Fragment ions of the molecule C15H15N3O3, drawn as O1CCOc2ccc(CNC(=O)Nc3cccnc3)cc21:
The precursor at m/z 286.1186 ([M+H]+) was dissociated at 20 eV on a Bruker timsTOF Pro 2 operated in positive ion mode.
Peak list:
major, over 30%:
121.040 [C6H5N2O+], 149.060 [C9H9O2+], 286.119 [C15H16N3O3+]
moderate, 5 to 30%:
95.061 [C5H7N2+]
CCS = 170.3
